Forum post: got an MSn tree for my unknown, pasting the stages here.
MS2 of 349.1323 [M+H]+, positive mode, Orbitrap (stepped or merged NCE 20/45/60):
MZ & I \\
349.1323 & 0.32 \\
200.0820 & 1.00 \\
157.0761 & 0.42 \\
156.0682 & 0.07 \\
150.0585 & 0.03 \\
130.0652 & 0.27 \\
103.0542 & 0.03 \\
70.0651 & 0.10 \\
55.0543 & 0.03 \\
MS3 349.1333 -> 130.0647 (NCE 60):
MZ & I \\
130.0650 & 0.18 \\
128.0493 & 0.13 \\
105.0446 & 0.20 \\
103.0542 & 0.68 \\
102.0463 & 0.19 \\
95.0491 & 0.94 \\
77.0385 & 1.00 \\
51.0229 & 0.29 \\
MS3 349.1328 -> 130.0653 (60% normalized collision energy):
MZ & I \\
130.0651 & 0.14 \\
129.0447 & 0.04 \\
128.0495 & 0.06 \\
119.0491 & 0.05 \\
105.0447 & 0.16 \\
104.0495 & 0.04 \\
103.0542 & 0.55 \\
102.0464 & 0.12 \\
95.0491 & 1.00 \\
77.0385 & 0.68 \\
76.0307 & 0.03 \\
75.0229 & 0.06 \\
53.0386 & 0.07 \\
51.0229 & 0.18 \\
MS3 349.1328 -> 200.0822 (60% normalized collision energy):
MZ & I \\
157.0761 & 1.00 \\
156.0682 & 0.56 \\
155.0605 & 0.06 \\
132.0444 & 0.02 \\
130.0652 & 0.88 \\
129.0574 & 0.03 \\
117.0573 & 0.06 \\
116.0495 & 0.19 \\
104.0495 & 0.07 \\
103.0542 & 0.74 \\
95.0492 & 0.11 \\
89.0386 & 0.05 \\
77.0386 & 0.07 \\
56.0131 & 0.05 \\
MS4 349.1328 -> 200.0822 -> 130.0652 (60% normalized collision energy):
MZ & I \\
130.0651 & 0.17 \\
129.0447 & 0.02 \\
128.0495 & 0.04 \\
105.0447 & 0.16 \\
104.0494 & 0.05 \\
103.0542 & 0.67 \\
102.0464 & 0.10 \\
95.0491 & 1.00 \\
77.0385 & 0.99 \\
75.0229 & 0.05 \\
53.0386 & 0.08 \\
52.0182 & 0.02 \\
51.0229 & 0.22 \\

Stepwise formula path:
C16H21N4O3S+ -(C5H11NO2S)-> C11H10N3O+
formula	C16H20N4O3S
smiles	c1cncn1-c1ccccc1CNC(=O)N(C)C1CCS(=O)(=O)C1
